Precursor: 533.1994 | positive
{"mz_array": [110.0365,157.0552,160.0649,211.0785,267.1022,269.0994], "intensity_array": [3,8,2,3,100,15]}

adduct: [2M+H]+
formula: C10H14N6OS
groups: thioether
smiles: c1(CC)nc(CSc2nnc(N)n2C2CC2)no1
instrument: Bruker timsTOF Pro 2
collision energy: 40 eV
ccs: 228.1
